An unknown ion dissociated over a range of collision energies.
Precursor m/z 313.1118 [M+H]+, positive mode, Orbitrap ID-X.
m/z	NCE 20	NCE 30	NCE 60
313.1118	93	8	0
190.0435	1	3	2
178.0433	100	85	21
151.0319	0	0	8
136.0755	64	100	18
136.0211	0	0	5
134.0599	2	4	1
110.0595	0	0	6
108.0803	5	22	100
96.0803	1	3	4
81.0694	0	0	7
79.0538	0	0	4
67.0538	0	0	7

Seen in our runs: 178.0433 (C8H8N3S+) tops the low-energy scan, 108.0803 (C7H10N+) tops the high-energy scan.
Question: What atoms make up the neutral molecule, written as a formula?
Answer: C16H16N4OS
Question: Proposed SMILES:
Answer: Cc1ccc(C)n1CC(=O)Nc1nc(-c2ccccn2)cs1
